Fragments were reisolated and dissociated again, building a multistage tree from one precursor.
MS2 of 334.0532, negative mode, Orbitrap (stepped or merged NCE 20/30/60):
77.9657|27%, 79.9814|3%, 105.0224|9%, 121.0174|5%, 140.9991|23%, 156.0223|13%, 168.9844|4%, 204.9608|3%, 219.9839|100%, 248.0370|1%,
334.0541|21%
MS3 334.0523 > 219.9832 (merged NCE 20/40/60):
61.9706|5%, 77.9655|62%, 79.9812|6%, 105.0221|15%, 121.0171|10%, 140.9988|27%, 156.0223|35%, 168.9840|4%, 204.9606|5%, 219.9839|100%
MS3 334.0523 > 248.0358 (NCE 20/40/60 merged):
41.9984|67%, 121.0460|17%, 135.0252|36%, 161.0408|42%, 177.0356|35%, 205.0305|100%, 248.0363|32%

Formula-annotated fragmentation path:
C13H17ClNO5S- -(C6H10O2)-> C7H7ClNO3S-
Determine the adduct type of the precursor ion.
[M-H]-
Which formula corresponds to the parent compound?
C13H18ClNO5S
Report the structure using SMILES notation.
OC(=O)C(CNS(=O)(=O)c1cc(OC)ccc1Cl)C(C)C
Identified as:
2-[(2-chloro-5-methoxybenzenesulfonamido)methyl]-3-methylbutanoic acid
